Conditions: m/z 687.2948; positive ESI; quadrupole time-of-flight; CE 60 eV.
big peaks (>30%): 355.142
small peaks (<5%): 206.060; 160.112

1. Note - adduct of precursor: [2M+Na]+
2. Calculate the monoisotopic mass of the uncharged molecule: 332.1525
3. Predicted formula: C21H20N2O2
4. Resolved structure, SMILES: N#Cc1ccccc1-c1ccccc1C(=O)N1CCC(O)(C2CC2)C1
